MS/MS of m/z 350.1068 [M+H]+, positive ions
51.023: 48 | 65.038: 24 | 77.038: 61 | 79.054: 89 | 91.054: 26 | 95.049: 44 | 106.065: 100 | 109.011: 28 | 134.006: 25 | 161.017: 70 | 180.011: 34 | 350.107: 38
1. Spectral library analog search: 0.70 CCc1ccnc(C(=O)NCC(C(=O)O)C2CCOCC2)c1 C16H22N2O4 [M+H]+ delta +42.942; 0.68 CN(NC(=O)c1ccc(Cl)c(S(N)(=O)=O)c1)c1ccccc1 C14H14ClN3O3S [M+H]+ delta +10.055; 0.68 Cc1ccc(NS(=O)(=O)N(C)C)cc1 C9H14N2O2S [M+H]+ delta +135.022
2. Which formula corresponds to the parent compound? C18H15N5OS
3. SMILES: CC(=O)c1nnc(-c2nc3ccccc3s2)n1Nc1ccc(C)cc1
4. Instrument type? Orbitrap ID-X, MSn scans merged into one pseudo-MS2
5. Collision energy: NCE 20/30/40/60 merged
